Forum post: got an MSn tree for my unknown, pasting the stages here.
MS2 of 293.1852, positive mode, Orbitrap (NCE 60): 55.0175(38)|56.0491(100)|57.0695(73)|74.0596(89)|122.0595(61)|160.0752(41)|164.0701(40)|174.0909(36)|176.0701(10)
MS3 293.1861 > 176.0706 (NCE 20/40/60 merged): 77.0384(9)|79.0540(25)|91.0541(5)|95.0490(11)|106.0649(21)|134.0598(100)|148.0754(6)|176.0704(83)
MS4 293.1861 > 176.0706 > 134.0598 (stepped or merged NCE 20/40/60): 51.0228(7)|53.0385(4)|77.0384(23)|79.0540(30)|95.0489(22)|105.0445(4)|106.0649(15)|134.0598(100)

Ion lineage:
C16H25N2O3+ -(C6H15NO)-> C10H10NO2+ -(C2H2O)-> C8H8NO+
- What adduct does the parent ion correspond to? [M+H]+
- What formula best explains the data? C16H24N2O3
- Likely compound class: Organoheterocyclic compounds > Quinolines and derivatives > Hydroquinolines
- Putative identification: Carteolol
- Connectivity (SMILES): CC(C)(C)NCC(O)COc1cccc2c1CCC(=O)N2
